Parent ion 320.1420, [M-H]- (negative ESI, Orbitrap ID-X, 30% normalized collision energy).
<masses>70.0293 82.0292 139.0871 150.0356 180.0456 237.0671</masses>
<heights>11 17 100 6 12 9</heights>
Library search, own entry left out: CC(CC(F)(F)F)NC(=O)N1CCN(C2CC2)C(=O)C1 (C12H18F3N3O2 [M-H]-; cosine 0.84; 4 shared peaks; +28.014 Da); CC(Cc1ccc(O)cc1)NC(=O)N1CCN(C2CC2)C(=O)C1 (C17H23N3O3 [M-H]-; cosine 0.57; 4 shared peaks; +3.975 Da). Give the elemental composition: C16H20FN3O3. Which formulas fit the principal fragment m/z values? 150.0356 C8H5FNO-, 139.0871 C7H11N2O-, 82.0292 C4H4NO-, 70.0293 C3H4NO-. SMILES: COc1cc(F)cc(CNC(=O)N2CCN(C3CC3)C(=O)C2)c1.
